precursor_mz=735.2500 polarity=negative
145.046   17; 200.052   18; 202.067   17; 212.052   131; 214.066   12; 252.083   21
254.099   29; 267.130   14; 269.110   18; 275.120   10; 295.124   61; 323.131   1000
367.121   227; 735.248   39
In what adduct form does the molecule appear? [2M-H]-. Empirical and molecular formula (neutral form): C19H17FN4O3. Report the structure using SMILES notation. n1nn(C2CCCN(C(=O)c3ccc(F)c4ccccc34)C2)cc1C(=O)O. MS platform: Bruker timsTOF Pro 2. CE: 20/40/60 eV combined. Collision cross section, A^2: 251.1.
